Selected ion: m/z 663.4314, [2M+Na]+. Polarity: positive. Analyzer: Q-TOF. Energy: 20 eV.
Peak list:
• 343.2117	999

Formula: C17H28N4O2
Rdbe: 6
